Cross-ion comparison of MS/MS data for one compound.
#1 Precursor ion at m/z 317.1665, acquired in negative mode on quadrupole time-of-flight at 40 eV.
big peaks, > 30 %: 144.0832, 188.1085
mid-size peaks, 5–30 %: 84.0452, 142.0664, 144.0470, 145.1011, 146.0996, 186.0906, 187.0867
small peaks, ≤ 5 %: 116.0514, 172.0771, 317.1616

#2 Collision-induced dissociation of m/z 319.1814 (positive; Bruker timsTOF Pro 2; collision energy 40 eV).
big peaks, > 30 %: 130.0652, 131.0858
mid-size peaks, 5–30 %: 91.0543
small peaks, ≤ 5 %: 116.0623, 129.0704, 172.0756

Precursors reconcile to 318.1738 from 317.1665 as [M-H]-; 318.1741 from 319.1814 as [M+H]+.
1. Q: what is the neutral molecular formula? C21H22N2O
2. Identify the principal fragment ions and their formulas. from the [M+H]+ precursor, 131.0858 C10H11+; 130.0652 C9H8N+; 129.0704 C10H9+; 116.0623 C9H8+; 91.0543 C7H7+
3. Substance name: 3-(1H-indol-3-yl)-N-[(1R)-1,2,3,4-tetrahydronaphthalen-1-yl]propanamide
4. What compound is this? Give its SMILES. O=C(CCc1c[nH]c2ccccc12)NC1CCCc2ccccc21
